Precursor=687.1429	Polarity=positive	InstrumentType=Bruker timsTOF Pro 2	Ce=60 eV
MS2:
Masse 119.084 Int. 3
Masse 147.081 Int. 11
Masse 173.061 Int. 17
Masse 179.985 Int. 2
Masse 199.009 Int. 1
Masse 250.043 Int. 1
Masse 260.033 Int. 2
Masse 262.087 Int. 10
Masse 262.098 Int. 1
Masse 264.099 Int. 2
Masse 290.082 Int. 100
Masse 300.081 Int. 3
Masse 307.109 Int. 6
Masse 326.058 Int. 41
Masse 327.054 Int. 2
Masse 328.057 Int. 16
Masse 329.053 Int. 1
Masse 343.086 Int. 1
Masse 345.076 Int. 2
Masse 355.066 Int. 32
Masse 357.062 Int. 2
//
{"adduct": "[2M+Na]+", "formula": "C15H16N4OS2", "fragments": "355.066 C15H16N4NaOS2+", "smiles": "Cc1cc(CSc2nc(N)c3c4c(sc3n2)CCCC4)no1"}
